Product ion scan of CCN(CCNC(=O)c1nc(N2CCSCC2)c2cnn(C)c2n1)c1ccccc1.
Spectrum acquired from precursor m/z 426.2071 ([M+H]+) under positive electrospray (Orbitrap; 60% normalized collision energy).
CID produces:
m=252.0914;h=1000 m=305.1181;h=649 m=261.0917;h=346 m=148.1118;h=141 m=201.0882;h=106 m=206.0494;h=75 m=233.0609;h=68 m=87.0261;h=66 m=120.0806;h=64 m=146.0961;h=64
m=102.0371;h=41 m=234.0807;h=30
